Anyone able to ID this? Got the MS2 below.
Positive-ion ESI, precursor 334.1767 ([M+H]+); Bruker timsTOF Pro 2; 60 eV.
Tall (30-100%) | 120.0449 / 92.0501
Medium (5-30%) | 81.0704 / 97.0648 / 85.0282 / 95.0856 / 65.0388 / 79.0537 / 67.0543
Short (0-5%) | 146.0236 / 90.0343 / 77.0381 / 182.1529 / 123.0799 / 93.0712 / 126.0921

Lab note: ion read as [M+H]+, so M = 334.1767 - 1.0073 = 333.1694 Da.
formula_candidates=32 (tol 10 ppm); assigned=C17H23N3O4; error=+1.7 ppm; rdbe=8
Main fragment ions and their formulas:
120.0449 C7H6NO+, loss of C10H18N2O3
97.0648 C6H9O+, loss of C11H15N3O3
95.0856 C7H11+, loss of C10H13N3O4
92.0501 C6H6N+, loss of C11H18N2O4
85.0282 C4H5O2+, loss of C13H19N3O2
81.0704 C6H9+, loss of C11H15N3O4
65.0388 C5H5+, loss of C12H19N3O4
Note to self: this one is NC(=O)CNC(=O)c1ccc(NC(=O)CCC2CCCCO2)cc1, C17H23N3O4.
